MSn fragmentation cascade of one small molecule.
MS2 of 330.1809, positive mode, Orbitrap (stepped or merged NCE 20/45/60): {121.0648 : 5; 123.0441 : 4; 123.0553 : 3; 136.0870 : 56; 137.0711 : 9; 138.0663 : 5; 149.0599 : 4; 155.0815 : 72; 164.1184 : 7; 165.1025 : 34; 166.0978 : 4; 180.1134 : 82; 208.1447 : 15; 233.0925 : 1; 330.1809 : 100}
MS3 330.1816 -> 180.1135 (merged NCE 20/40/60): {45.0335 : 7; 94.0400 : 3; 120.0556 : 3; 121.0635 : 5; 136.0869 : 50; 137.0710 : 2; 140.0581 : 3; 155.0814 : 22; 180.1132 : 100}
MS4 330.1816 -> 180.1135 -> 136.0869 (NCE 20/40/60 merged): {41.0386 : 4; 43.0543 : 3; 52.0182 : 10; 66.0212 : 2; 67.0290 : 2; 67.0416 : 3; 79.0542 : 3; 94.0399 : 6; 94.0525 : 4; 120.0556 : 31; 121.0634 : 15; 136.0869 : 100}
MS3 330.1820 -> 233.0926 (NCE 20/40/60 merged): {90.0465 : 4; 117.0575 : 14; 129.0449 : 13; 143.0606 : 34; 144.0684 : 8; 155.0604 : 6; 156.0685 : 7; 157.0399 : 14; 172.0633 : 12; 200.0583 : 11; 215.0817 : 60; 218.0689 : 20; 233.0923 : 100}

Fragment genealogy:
C18H24N3O3+ -(C9H10O2)-> C9H14N3O+ -(C2H4O)-> C7H10N3+
adduct: [M+H]+
formula: C18H23N3O3
smiles: CCn1nc(C(C)C)cc1C(=O)N1CCOc2cc(O)ccc2C1
name: 4-[1-ethyl-3-(propan-2-yl)-1H-pyrazole-5-carbonyl]-2,3,4,5-tetrahydro-1,4-benzoxazepin-8-ol
